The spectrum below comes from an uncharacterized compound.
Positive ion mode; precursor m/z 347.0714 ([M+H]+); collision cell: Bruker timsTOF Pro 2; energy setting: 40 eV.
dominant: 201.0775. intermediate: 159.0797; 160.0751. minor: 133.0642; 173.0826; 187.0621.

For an [M+H]+ ion, the uncharged species has mass 347.0714 - 1.0073 = 346.0641 Da.
formula_candidates=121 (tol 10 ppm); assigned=C16H12ClFN4O2; error=+2.4 ppm; rdbe=12
Peak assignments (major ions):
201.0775 C10H9N4O+, loss of C6H4ClFO
173.0826 C9H9N4+, loss of C7H4ClFO2
The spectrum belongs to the C16H12ClFN4O2 compound O=C(COc1ccc(F)cc1Cl)Nc1ccc(-c2nnc[nH]2)cc1.
